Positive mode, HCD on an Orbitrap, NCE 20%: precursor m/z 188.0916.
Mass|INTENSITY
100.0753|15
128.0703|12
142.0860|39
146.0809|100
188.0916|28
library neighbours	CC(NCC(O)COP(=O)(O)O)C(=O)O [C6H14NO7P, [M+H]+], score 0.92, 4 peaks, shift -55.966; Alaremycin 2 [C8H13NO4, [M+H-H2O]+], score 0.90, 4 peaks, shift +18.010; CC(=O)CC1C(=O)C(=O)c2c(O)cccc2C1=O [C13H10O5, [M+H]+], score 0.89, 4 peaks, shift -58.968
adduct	[M+H]+
neutral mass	187.0845
formula	C8H13NO4
smiles	CC(=O)N1CCCC(O)(C(=O)O)C1
